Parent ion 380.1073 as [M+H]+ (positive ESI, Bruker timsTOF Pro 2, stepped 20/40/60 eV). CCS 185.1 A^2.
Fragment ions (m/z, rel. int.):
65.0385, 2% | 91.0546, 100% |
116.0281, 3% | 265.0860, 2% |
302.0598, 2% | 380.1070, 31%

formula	C20H17N3O3S
fragments	91.0546 C7H7+
diagnostic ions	91.0546 = benzyl/tropylium
name	4-{[(4-benzyl-5-methyl-4H-1,2,4-triazol-3-yl)sulfanyl]methyl}-7-hydroxy-2H-chromen-2-one
smiles	Cc1nnc(SCc2cc(=O)oc3cc(O)ccc23)n1Cc1ccccc1
